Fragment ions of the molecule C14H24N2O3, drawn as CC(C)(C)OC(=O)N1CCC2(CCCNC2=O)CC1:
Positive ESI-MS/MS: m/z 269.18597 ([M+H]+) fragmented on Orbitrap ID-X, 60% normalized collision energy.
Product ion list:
strong (>30%): 152.10702 [C9H14NO+] 195.11299 [C10H15N2O2+]
medium (5-30%): 139.08667 [C7H11N2O+] 96.08073 [C6H10N+] 67.05415 [C5H7+] 124.07572 [C7H10NO+] 124.11210 [C8H14N+] 81.06981 [C6H9+]
weak (<5%): 70.06509 [C4H8N+] 109.10123 [C8H13+] 84.08063 [C5H10N+] 109.06479 [C7H9O+]
